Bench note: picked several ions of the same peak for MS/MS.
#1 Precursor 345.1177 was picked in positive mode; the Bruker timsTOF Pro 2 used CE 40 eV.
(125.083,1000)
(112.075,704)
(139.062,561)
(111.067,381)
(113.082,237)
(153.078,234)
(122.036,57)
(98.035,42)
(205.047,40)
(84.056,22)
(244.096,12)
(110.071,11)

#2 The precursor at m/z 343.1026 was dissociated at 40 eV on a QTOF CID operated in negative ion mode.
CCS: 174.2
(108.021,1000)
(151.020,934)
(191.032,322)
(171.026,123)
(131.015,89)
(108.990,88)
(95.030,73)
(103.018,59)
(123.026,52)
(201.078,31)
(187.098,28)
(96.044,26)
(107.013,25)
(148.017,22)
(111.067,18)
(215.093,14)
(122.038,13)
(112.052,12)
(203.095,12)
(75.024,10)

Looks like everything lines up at 344.1104 from 345.1177 as [M+H]+; 344.1099 from 343.1026 as [M-H]- neutral.
FORMULA	C14H15F3N4O3
FRAGMENTS	from the [M-H]- precursor, 201.078 C10H9N4O-, 191.032 C8H6F3O2-, 171.026 C8H5F2O2-, 151.020 C8H4FO2-, 103.018 C7H3O-
SMILES	c1ccc(OCC(F)(F)F)c(OCC(=O)Nc2nc(C)nn2C)c1
